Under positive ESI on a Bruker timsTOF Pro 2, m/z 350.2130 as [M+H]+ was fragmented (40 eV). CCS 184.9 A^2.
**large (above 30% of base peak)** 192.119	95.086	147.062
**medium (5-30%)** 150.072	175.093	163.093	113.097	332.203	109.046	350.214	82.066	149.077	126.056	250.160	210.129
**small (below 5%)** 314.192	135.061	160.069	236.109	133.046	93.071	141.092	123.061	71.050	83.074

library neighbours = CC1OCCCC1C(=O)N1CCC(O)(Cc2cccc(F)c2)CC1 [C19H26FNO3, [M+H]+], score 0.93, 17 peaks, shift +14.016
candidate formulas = C20H28FNO3 (+1.1 ppm), C15H32ClN5S (-2.8 ppm), C18H28ClN5 (+6.9 ppm), C18H27F4NO (+8.2 ppm); 23 CHNOPSFCl formulas within 10 ppm
formula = C20H28FNO3
fragments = 192.119 C12H15FN+; 175.093 C12H12F+; 150.072 C9H9FN+; 147.062 C10H8F+; 95.086 C7H11+
name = 1-(2-ethyloxane-3-carbonyl)-4-[(3-fluorophenyl)methyl]piperidin-4-ol
smiles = CCC1OCCCC1C(=O)N1CCC(O)(Cc2cccc(F)c2)CC1
